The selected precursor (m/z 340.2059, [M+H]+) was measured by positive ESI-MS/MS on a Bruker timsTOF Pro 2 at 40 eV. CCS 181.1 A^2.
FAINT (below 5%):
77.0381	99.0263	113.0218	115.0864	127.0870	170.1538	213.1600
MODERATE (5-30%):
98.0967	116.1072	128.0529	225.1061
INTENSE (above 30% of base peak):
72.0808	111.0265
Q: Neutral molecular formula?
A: C17H29N3O2S
Q: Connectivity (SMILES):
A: CC1CN(C(C)(C)CNC(=O)NCCc2cccs2)CC(C)O1
